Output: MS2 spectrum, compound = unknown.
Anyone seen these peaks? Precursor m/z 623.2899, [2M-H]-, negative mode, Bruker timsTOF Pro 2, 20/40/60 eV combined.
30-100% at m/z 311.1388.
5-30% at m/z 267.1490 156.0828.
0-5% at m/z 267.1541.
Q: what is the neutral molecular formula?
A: C18H20N2O3
Q: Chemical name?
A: 3-methyl-1-(1-methyl-5-phenyl-1H-pyrrole-2-carbonyl)pyrrolidine-3-carboxylic acid
Q: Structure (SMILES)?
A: Cn1c(C(=O)N2CCC(C)(C(=O)O)C2)ccc1-c1ccccc1
